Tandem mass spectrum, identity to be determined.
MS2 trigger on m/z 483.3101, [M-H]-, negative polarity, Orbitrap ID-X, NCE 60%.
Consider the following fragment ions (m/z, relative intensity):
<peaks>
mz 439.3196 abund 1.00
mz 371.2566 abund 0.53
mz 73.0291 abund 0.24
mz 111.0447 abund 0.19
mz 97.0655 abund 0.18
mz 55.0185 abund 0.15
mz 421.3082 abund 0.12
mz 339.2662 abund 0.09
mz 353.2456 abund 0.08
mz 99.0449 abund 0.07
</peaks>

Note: [M-H]- assumed; M = 483.3101 + 1.0073 = 484.3174 Da.
45 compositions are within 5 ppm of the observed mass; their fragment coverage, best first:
C24H45N4O4P -1.0 ppm, 100%
C20H42F2N6O5 -2.3 ppm, 100%
C30H44O5 -3.1 ppm, 100%
C21H46FN4O5P -3.3 ppm, 97%
Parsimony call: C30H44O5 (-3.1 ppm, RDBE 9) beats C24H45N4O4P, which covers the fragments equally but needs more heteroatom kinds.
Annotated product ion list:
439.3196 C29H43O3-, loss of carbon dioxide (CO2)
421.3082 C29H41O2-, loss of CH2O3
371.2566 C24H35O3-, loss of C6H8O2
353.2456 C24H33O2-, loss of C6H10O3
339.2662 C24H35O-, loss of C6H8O4
111.0447 C6H7O2-, loss of C24H36O3
97.0655 C6H9O-, loss of C24H34O4
73.0291 C3H5O2-, loss of C27H38O3
55.0185 C3H3O-, loss of C27H40O4
The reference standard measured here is (24E)-3-Oxolanosta-8,24-diene-21,26-dioic acid, C30H44O5, CC(=CCCC(C(=O)O)C1CCC2(C)C3=C(CCC12C)C1(C)CCC(=O)C(C)(C)C1CC3)C(=O)O.
